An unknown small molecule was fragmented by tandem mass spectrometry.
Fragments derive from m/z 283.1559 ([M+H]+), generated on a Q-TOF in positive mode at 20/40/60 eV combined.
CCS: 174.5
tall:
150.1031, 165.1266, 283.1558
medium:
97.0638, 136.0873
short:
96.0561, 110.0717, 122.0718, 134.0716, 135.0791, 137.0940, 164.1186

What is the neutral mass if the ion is [M+H]+? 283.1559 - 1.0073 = 282.1486 Da.
Formula: C16H18N4O, +2.0 ppm, RDBE 10 (one of 19 candidates at 10 ppm).
Here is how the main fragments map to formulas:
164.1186 C9H14N3+, loss of C7H5NO
150.1031 C8H12N3+, loss of C8H7NO
136.0873 C7H10N3+, loss of C9H9NO
110.0717 C5H8N3+, loss of C11H11NO
96.0561 C4H6N3+, loss of C12H13NO
Suggested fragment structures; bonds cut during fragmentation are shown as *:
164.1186 *Cc1nnc2n1CC(C)(C)CC2
150.1031 *c1nnc2n1CC(C)(C)CC2
Solution: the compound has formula C16H18N4O and SMILES CC1(C)CCc2nnc(COc3ccc(C#N)cc3)n2C1.
